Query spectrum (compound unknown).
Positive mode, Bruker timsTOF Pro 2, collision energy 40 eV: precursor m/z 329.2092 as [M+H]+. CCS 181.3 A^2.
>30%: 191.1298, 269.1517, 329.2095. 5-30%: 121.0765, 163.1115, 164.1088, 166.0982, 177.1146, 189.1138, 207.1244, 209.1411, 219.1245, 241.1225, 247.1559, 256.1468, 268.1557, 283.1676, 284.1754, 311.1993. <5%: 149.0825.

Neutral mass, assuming [M+H]+: 329.2092 - 1.0073 = 328.2019 Da.
We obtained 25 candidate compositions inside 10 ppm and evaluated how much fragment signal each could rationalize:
C14H25FN6O2 -1.2 ppm, 69%
C17H24N6O +2.3 ppm, 100%
C15H29N4O2P -2.7 ppm, 86%
C13H29FN2O6 +2.9 ppm, 68%
C16H28N2O5 +6.4 ppm, 92%
C17H24N6O was retained as the molecular formula: +2.3 ppm, RDBE 9, best fragment agreement.
MS2 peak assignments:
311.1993 C17H23N6+, loss of water (H2O)
283.1676 C15H19N6+, loss of C2H6O
269.1517 C14H17N6+, loss of C3H8O
247.1559 C13H19N4O+, loss of C4H6N2
241.1225 C12H13N6+, loss of C5H12O
219.1245 C11H15N4O+, loss of C6H10N2
191.1298 C10H15N4+, loss of C7H10N2O
177.1146 C9H13N4+, loss of C8H12N2O
121.0765 C7H9N2+, loss of C10H16N4O
Suggested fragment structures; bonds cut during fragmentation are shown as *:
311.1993 *CCN(CC(*)(C)c1cnn(C)c1)c1cc(N2CCCC2)ncn1
283.1676 *N(CC(*)(C)c1cnn(C)c1)c1cc(N2CCCC2)ncn1
247.1559 *C1(C)CN(c2cc(N3CCCC3)ncn2)CCO1
219.1245 *CN(CCO*)c1cc(N2CCCC2)ncn1
Best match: C1CCN(c2cc(N3CCOC(C)(c4cnn(C)c4)C3)ncn2)C1 [C17H24N6O]
